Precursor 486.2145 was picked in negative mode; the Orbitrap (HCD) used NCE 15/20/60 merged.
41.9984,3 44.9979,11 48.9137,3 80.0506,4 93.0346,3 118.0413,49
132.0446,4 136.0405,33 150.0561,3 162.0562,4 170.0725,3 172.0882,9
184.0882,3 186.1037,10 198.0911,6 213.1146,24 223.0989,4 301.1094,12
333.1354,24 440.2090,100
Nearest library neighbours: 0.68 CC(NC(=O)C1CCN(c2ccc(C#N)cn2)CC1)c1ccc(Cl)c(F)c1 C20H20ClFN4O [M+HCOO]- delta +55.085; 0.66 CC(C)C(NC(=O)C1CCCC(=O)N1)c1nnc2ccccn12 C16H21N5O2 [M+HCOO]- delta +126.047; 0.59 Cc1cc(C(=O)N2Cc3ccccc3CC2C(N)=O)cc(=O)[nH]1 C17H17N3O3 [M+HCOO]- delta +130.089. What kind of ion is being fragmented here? [M+HCOO]-. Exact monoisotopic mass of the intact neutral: 441.2165. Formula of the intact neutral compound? C26H27N5O2. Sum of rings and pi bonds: 16. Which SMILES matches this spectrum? COc1ccccc1C(=O)N1CCCC2(C1)Nc1cccnc1N=C2NCc1ccccc1.
